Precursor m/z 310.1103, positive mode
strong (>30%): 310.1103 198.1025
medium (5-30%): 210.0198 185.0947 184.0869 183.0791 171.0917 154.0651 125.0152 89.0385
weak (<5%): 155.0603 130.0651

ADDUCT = [M+H]+
CANDIDATE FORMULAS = C13H21F2NOS2 (-0.8 ppm), C18H16ClN3 (-0.8 ppm), C16H20FNS2 (+2.9 ppm), C6H18F3N7S2 (+4.2 ppm), C7H18ClF2N5O4 (+4.8 ppm); 19 CHNOPSFCl formulas within 5 ppm
FORMULA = C18H16ClN3
SMILES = Cc1cc2n(n1)C(c1ccc(Cl)cc1)Nc1c(C)cccc1-2
INSTRUMENT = Orbitrap ID-X, MSn scans merged into one pseudo-MS2
COLLISION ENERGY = stepped or merged NCE 20/40/45/60
